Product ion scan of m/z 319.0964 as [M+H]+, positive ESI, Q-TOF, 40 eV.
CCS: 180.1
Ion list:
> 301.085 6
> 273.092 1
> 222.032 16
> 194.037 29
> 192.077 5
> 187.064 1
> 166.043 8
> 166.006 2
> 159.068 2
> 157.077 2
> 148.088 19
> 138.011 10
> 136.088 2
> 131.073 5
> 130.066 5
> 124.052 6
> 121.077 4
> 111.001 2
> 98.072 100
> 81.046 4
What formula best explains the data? C15H15ClN4O2. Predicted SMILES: Cc1cc(NC(=O)C2CCN(c3ccc(Cl)cc3)C2=O)[nH]n1. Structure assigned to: 1-(4-chlorophenyl)-N-(3-methyl-1H-pyrazol-5-yl)-2-oxopyrrolidine-3-carboxamide.
